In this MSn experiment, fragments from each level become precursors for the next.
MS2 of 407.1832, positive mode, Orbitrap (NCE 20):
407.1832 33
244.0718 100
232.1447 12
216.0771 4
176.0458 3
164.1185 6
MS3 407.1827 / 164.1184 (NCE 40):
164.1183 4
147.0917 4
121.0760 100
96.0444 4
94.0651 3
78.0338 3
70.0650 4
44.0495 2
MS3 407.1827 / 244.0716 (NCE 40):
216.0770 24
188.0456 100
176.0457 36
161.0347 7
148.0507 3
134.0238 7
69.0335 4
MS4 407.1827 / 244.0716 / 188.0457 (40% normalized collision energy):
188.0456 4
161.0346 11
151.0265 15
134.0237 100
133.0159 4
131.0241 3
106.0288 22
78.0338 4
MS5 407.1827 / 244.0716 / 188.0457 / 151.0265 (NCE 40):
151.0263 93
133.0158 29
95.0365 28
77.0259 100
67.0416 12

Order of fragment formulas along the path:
C21H23N6O3+, minus C12H9N3O3 gives C9H14N3+
C21H23N6O3+, minus C9H13N3 gives C12H10N3O3+, minus C3H4O gives C9H6N3O2+
- What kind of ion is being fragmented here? [M+H]+
- What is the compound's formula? C21H22N6O3
- Chemotaxonomic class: Piperazines
- Structure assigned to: 7-{4-OXO-4-[4-(2-PYRIDYL)PIPERAZINO]BUTYL}FURO[2',3':4,5]PYRROLO[1,2-D][1,2,4]TRIAZIN-8(7H)-ONE
- Report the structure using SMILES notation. O=C(CCCn1ncn2c(cc3occc32)c1=O)N1CCN(c2ccccn2)CC1
